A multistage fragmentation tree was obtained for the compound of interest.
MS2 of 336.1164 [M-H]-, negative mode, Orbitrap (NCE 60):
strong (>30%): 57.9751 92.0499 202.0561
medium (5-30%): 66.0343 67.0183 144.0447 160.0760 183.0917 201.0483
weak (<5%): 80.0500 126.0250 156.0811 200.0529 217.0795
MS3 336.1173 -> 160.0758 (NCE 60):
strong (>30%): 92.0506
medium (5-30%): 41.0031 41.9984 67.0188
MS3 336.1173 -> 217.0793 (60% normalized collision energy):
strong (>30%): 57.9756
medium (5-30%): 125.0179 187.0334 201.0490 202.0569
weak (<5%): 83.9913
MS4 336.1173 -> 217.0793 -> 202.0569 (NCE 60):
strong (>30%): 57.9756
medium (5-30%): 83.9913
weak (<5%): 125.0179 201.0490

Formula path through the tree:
C19H18N3OS- -(C9H8N2S)-> C10H10NO-
C19H18N3OS- -(C7H5NO)-> C12H13N2S- -(CH3)-> C11H10N2S-
formula	C19H19N3OS
smiles	CC1=C(C(=O)Nc2ccccc2)C(c2ccccc2)NC(=S)N1C
